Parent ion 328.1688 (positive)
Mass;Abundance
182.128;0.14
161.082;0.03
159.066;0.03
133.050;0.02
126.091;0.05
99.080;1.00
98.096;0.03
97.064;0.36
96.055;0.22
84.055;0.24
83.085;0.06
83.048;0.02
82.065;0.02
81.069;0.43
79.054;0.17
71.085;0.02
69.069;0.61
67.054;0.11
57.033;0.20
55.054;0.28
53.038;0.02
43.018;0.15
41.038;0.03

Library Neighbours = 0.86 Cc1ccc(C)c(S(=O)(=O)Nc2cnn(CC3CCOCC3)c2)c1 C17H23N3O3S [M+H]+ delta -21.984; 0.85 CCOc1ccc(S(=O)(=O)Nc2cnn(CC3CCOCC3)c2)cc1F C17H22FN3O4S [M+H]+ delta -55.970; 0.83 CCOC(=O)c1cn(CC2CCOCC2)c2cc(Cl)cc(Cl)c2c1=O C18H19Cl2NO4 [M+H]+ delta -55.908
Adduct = [M+H]+
Candidate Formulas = C15H25N3O3S (-0.4 ppm), C10H26ClN7OS (+2.2 ppm), C12H26FN3O4S (-3.9 ppm), C17H26ClNO3 (+4.3 ppm); 18 CHNOPSFCl formulas within 5 ppm
Formula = C15H25N3O3S
Smiles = O=S(=O)(Nc1cnn(CC2CCOCC2)c1)C1CCCCC1
Instrument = Orbitrap ID-X
Collision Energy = NCE 60
